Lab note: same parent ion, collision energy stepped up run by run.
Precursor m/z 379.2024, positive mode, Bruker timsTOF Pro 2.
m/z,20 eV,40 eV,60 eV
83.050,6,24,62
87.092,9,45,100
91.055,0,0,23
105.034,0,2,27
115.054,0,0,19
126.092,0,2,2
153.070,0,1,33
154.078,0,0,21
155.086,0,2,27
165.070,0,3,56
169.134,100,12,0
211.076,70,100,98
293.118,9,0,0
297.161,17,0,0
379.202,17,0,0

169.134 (C9H17N2O+) rules the low-energy spectrum, and 87.092 (C4H11N2+) rules the high-energy one.
- Precursor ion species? [M+H]+
- Which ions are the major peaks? 297.161 C18H21N2O2+; 211.076 C14H11O2+; 169.134 C9H17N2O+; 165.070 C13H9+; 155.086 C12H11+; 154.078 C12H10+; 153.070 C12H9+; 105.034 C7H5O+
- Which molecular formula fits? C23H26N2O3
- What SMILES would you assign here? C1CN(C(=O)C2CC2C)CCN1C(=O)c1cc(Cc2ccccc2)ccc1O
